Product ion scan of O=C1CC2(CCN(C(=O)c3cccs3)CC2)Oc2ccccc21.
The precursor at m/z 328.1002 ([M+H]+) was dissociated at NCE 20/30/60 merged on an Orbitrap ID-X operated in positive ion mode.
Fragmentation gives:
**Short, ≤ 5 %** 140.0162 [C6H6NOS+], 173.0960 [C12H13O+], 310.0897 [C18H16NO2S+]
**Medium, 5–30 %** 121.0281 [C7H5O2+], 201.0909 [C13H13O2+], 208.0790 [C11H14NOS+]
**Tall, > 30 %** 110.9896 [C5H3OS+], 328.0999 [C18H18NO3S+]
